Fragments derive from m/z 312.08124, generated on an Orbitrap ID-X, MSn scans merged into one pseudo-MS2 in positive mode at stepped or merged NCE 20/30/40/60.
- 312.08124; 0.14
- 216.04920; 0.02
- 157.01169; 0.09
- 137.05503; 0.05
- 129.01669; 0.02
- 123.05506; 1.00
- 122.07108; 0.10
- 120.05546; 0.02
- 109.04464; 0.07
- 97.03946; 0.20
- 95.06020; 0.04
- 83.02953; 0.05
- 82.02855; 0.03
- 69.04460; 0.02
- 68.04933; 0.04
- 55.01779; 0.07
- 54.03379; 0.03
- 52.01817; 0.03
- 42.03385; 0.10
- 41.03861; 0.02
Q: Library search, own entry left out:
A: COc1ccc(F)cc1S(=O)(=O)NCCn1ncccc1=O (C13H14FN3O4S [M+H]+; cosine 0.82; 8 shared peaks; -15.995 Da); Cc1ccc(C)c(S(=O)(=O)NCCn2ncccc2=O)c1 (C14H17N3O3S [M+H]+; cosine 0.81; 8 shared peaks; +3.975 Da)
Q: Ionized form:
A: [M+H]+
Q: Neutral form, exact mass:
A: 311.0740
Q: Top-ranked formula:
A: C13H14FN3O3S
Q: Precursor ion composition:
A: C13H15FN3O3S+
Q: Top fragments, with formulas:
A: 157.01169 C7H6FOS+; 123.05506 C6H7N2O+; 122.07108 C6H8N3+; 109.04464 C7H6F+; 97.03946 C4H5N2O+; 95.06020 C5H7N2+; 42.03385 C2H4N+
Q: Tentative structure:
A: Cc1cc(S(=O)(=O)NCCn2ncccc2=O)ccc1F
